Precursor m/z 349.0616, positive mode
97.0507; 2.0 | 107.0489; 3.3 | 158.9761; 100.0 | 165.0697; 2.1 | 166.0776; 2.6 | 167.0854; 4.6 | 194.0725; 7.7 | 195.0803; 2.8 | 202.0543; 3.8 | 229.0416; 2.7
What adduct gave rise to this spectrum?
[M+H]+
What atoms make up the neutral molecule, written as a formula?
C16H14Cl2N4O
What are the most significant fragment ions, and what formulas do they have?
202.0543 C13H11Cl+; 158.9761 C7H5Cl2+; 107.0489 C7H7O+
What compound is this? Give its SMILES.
Clc1ccc(COc2cccc(CNc3ncn[nH]3)c2)c(Cl)c1
Instrument:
Orbitrap ID-X
Energy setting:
60% (normalized)
